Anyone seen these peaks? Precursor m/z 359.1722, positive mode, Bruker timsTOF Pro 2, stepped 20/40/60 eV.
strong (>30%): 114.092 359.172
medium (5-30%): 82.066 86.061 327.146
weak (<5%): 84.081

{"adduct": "[M+H]+", "formula": "C18H22N4O4", "smiles": "COC1CCN(Cc2nc(C(=O)N3CCc4ccnc(O)c4C3)co2)C1"}
